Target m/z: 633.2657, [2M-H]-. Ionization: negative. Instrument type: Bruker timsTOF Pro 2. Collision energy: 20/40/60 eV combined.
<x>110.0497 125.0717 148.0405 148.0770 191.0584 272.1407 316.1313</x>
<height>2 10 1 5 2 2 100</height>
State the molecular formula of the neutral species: C16H19N3O4. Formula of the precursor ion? C32H37N6O8-. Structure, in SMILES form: Cc1nn(C)c(C)c1OCC(=O)NCc1cccc(C(=O)O)c1.
